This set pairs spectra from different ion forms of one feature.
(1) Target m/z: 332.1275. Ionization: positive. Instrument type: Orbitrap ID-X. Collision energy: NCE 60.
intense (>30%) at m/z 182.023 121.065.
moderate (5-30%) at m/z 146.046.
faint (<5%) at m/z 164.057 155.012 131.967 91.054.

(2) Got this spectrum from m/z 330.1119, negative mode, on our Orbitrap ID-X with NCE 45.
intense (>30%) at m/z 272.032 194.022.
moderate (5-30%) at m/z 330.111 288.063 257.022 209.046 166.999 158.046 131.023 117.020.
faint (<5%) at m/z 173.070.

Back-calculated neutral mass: 331.1202 from 332.1275 as [M+H]+, 331.1192 from 330.1119 as [M-H]-.
1. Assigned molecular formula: C16H18ClN5O
2. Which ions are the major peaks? from the [M+H]+ precursor, 182.023 C6H5ClN5+, 146.046 C6H4N5+, 121.065 C8H9O+, 91.054 C7H7+
3. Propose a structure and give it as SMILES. COc1ccc(CNc2nc(Cl)nc3c2ncn3C(C)C)cc1
